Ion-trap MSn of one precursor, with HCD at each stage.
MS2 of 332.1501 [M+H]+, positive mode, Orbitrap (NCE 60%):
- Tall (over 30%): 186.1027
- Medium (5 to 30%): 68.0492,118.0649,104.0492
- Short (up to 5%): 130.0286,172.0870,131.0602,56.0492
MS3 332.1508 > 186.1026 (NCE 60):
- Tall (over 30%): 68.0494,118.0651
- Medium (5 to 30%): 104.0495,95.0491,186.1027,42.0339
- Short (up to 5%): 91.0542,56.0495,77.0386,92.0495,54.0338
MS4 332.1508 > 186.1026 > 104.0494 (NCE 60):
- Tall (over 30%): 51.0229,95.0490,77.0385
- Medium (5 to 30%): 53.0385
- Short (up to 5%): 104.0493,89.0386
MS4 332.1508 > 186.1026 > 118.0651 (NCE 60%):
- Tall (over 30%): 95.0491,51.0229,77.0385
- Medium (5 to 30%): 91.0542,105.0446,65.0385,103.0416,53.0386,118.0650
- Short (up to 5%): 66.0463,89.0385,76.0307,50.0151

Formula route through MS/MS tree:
C19H18N5O+ -(C8H6N2O)-> C11H12N3+ -(C4H6N2)-> C7H6N+
C19H18N5O+ -(C8H6N2O)-> C11H12N3+ -(C3H4N2)-> C8H8N+
{"formula": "C19H17N5O", "smiles": "Cn1c(CCNC(=O)c2cccc(C#N)c2)nnc1-c1ccccc1"}
